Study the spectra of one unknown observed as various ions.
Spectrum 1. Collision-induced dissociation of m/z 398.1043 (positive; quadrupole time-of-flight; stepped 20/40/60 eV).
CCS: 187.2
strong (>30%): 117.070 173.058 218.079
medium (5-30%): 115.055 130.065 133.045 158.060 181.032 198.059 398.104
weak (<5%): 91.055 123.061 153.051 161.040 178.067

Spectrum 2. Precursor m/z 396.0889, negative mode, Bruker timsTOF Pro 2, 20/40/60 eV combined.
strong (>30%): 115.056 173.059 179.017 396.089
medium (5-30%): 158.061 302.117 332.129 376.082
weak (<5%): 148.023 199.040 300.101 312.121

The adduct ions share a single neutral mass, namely 397.0970 from 398.1043 as [M+H]+; 397.0962 from 396.0889 as [M-H]-.
Which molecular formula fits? C19H18F3NO3S. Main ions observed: from the [M-H]- precursor, 332.129 C19H17F3NO-; 179.017 C9H7O2S-; 173.059 C9H8F3-; 158.061 C10H8NO-; 115.056 C9H7-. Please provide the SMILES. C(c1cccc(CC(=O)NC2CS(=O)(=O)Cc3ccccc32)c1)C(F)(F)F.
